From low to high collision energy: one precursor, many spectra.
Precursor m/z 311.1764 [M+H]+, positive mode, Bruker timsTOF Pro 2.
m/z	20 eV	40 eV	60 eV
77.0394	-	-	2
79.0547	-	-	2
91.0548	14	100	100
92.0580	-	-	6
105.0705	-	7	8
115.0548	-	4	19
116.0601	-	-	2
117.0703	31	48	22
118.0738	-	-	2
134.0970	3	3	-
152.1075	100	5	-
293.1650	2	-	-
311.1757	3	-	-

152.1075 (C9H14NO+) rules the low-energy spectrum, and 91.0548 (C7H7+) rules the high-energy one.
Formula: C19H22N2O2
Smiles: O=C(NC(CO)Cc1ccccc1)NC1Cc2ccccc2C1
Name: 3-(2,3-dihydro-1H-inden-2-yl)-1-[(2S)-1-hydroxy-3-phenylpropan-2-yl]urea
